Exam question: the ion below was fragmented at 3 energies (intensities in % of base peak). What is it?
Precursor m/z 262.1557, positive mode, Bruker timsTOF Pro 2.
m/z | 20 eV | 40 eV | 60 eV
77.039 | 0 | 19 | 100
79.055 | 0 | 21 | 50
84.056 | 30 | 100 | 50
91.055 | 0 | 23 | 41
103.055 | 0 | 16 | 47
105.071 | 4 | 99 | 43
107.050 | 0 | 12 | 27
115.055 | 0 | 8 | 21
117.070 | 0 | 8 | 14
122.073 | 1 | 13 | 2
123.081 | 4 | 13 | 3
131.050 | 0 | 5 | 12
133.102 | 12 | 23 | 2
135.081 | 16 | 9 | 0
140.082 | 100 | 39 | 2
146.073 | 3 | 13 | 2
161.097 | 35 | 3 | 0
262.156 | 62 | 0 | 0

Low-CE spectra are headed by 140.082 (C6H10N3O+); high-CE spectra are headed by 77.039 (C6H5+).
{"adduct": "[M+H]+", "fragments": "161.097 C11H13O+; 140.082 C6H10N3O+; 135.081 C9H11O+; 133.102 C10H13+; 131.050 C9H7O+; 123.081 C8H11O+; 122.073 C6H8N3+; 117.070 C9H9+", "formula": "C14H19N3O2", "smiles": "Cc1cc(C)cc(OCC(O)Cn2cc(C)nn2)c1"}
